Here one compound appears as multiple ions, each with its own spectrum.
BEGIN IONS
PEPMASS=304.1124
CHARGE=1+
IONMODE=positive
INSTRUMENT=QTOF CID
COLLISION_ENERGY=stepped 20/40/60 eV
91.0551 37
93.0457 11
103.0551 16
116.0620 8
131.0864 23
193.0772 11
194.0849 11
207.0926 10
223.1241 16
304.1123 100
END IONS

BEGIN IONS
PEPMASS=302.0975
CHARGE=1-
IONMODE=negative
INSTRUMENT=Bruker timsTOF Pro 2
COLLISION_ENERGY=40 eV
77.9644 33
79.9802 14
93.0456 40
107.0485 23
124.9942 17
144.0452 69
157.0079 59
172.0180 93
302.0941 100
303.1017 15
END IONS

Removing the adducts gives 303.1051 from 304.1124 as [M+H]+; 303.1048 from 302.0975 as [M-H]-.
formula: C15H17N3O2S
fragments: from the [M+H]+ precursor, 223.1241 C15H15N2+, 193.0772 C13H9N2+, 131.0864 C10H11+, 103.0551 C8H7+, 91.0551 C7H7+
smiles: NS(=O)(=O)c1cccnc1NCC1(c2ccccc2)CC1
